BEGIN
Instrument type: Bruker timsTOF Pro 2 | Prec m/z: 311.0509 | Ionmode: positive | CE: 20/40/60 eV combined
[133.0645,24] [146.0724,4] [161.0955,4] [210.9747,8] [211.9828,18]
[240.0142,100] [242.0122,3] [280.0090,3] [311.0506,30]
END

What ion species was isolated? [M+H]+. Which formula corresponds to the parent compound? C12H15BrN4O. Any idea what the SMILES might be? Brc1ccc2nc(NC(=O)CNC)n(CC)c2c1.
